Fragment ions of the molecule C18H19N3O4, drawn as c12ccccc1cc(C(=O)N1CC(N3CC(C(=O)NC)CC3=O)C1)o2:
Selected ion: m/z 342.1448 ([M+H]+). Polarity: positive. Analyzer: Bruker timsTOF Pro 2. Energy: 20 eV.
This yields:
82.029=3% 96.081=4% 114.055=3% 124.076=5% 126.055=25% 140.071=4% 143.082=7% 145.029=64% 152.071=4% 155.082=30% 169.098=25% 174.056=3% 180.114=14% 181.097=100% 199.108=23% 200.071=61% 229.098=6% 324.135=12% 342.145=82%
